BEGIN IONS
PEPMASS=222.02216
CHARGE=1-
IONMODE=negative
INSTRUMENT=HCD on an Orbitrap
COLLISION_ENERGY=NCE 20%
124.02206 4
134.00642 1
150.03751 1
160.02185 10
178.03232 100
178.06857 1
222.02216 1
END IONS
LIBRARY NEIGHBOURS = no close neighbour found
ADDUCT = [M-H]-
FORMULA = C10H9NO3S
PRECURSOR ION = C10H8NO3S-
FRAGMENTS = 178.03232 C9H8NOS-; 160.02185 C9H6NS-; 124.02206 C6H6NS-
NEUTRAL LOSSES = CO2 (carbon dioxide) to 178.03232
GROUPS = carboxylic acid, lactam, thioether, benzene ring
SMILES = O=C(O)CC1Sc2ccccc2NC1=O
